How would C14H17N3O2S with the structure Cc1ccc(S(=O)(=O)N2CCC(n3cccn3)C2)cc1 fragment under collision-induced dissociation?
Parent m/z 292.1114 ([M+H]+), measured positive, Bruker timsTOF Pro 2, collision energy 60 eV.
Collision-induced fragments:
{(91.0550,100) [C7H7+]  (65.0397,8)  (68.0505,7) [C4H6N+]}
